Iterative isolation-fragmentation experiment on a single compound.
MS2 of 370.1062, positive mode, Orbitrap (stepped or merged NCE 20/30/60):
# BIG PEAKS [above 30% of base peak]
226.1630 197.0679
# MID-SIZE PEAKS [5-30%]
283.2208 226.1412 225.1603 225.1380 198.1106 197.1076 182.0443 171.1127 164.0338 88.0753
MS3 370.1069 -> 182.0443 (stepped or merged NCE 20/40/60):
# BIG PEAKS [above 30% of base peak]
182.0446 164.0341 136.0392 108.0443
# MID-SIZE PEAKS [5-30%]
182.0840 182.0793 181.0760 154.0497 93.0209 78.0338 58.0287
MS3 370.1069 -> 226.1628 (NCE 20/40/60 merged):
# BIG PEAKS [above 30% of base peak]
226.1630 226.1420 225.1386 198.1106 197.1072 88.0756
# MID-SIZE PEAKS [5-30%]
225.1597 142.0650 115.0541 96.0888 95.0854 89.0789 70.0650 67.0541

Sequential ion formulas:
C15H20N3O6S+ -(C7H12N2O2S)-> C8H8NO4+
adduct	[M+H]+
formula	C15H19N3O6S
smiles	COc1cc(C(=O)O)cc(NS(=O)(=O)c2cnn(C(C)C)c2)c1OC
